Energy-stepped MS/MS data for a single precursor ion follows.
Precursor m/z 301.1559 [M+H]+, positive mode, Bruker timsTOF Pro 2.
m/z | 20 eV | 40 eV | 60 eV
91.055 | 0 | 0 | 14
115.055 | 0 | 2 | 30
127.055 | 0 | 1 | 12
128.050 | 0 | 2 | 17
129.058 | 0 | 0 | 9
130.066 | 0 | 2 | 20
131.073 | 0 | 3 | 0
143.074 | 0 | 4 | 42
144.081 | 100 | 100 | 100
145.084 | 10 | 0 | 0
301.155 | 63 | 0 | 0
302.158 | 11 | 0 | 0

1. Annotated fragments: 144.081 C10H10N+, 143.074 C10H9N+, 130.066 C9H8N+, 128.050 C9H6N+, 127.055 C10H7+, 115.055 C9H7+
2. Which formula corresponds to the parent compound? C17H20N2O3
3. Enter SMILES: Cc1cn(CC(=O)N2CCC(C(=O)O)CC2)c2ccccc12
